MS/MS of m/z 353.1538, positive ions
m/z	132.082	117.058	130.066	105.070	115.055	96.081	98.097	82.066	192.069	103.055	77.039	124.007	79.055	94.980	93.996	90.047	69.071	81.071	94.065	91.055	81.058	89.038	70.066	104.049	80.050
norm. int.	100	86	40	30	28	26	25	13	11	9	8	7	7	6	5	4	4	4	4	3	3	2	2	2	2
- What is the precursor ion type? [M+H]+
- Which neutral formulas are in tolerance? C14H22F6O3 (-2.2 ppm), C17H24N2O4S (+2.4 ppm), C12H22F2N6O2S (-7.9 ppm), C13H17F5N6 (+8.6 ppm); 70 CHNOPSFCl formulas within 10 ppm
- Elemental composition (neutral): C17H24N2O4S
- Calculate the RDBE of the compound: 7
- Can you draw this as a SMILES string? COC(=O)C1(C)CCCN(S(=O)(=O)N2CCc3ccccc3C2)C1
- MS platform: Bruker timsTOF Pro 2
- CE: 60 eV
- Collision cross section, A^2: 172.4
